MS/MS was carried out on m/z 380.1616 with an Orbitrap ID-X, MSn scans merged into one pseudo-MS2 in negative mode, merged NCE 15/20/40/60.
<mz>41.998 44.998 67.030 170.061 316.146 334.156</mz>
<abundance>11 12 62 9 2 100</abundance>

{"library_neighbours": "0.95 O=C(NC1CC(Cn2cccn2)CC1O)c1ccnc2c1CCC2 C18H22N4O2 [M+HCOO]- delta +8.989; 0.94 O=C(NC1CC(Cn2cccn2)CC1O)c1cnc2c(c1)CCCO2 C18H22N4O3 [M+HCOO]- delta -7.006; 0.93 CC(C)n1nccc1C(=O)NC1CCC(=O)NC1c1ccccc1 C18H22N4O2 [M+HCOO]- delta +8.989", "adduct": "[M+HCOO]-", "neutral_mass": "335.1634", "formula": "C20H21N3O2", "fragments": "334.156 C20H20N3O2-; 170.061 C11H8NO-; 67.030 C3H3N2-; 41.998 CNO-", "diagnostic_ions": "41.998 = cyanate", "rdbe": "12", "smiles": "O=C(NC1CC(Cn2ccnc2)CC1O)c1ccc2ccccc2c1"}
